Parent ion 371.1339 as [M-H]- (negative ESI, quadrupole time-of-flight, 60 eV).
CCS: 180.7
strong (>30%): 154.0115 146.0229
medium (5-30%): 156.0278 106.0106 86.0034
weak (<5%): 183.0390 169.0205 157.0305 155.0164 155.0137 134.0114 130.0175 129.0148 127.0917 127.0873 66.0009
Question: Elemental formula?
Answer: C16H19F3N4O3
Question: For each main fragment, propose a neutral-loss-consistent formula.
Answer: 154.0115 C7H2F2NO-, 146.0229 C6H3F3N-
Question: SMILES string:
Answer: NC(=O)C1CCN(CC(=O)NCC(=O)Nc2ccc(F)c(F)c2F)CC1
